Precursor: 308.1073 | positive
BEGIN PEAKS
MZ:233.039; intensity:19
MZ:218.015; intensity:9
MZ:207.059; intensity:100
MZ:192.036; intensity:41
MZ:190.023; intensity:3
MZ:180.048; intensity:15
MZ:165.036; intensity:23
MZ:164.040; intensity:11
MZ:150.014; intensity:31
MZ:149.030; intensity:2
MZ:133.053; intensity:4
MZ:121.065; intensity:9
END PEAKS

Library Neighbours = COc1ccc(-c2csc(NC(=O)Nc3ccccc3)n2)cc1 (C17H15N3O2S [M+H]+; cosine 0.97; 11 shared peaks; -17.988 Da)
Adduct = [M+H]+
Candidate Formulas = C14H14F5NO (+1.5 ppm), C12H11F2N7O (+2.3 ppm), C14H17N3O3S (+3.1 ppm), C13H19ClFNO4 (+4.4 ppm), C11H21N3O3S2 (-7.8 ppm); 48 CHNOPSFCl formulas within 10 ppm
Formula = C14H17N3O3S
Smiles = COc1ccc(-c2csc(NC(=O)NC(C)CO)n2)cc1
Name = 3-(1-hydroxypropan-2-yl)-1-[4-(4-methoxyphenyl)-1,3-thiazol-2-yl]urea
Instrument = Bruker timsTOF Pro 2
Collision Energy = 40 eV
Ccs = 173.5
